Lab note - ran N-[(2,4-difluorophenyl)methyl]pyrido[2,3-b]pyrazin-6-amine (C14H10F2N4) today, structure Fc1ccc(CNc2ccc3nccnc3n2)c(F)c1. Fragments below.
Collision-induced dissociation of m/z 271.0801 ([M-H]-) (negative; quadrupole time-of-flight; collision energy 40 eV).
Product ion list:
93.0154 100 C6H2F-
113.0222 48 C6H3F2-
223.0549 10
120.0262 9 C7H3FN-
73.0094 9 C6H-
224.0630 6
CCS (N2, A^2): 159.2
